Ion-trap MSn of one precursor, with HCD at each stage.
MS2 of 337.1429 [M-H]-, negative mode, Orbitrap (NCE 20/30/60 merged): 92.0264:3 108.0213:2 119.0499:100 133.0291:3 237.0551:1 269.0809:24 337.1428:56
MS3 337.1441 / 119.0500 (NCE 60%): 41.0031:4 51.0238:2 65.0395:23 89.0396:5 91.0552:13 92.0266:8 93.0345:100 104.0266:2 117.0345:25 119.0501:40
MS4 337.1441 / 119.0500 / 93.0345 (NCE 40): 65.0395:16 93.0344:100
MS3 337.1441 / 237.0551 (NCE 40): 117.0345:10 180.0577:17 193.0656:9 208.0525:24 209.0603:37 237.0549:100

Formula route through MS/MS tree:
C21H21O4-, minus C13H14O3 gives C8H7O-, minus C2H2 gives C6H5O-
C21H21O4-, minus C6H12O gives C15H9O3-
Molecular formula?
C21H22O4
To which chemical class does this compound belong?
Flavonoids / Flavans
Biosynthetic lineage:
Shikimates and Phenylpropanoids; Flavonoids; Flavanones
Known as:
Bavachinin
Propose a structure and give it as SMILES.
COc1cc2c(cc1CC=C(C)C)C(=O)CC(c1ccc(O)cc1)O2
Anyone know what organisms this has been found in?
Cullen corylifolium
